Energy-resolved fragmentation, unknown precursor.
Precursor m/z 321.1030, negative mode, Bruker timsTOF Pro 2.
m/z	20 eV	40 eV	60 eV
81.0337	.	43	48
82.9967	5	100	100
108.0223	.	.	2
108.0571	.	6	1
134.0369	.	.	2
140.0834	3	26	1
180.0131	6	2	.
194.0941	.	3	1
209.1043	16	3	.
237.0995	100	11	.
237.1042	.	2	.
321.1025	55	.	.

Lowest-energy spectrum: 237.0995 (C10H13N4O3-) on top. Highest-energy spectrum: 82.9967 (C4H3S-) on top.
{"adduct": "[M-H]-", "fragments": "237.0995 C10H13N4O3-; 209.1043 C9H13N4O2-; 140.0834 C6H10N3O-; 82.9967 C4H3S-", "formula": "C14H18N4O3S", "smiles": "C(COC)n1ccc(NC(=O)C(C)NC(=O)c2cccs2)n1"}
